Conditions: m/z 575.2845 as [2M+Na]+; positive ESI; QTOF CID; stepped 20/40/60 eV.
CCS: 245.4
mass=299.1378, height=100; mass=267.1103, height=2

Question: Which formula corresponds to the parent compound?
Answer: C15H20N2O3
Question: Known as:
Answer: methyl 3-{bicyclo[4.1.0]heptane-7-amido}-5-methyl-1H-pyrrole-2-carboxylate
Question: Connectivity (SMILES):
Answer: COC(=O)c1[nH]c(C)cc1NC(=O)C1C2CCCCC21
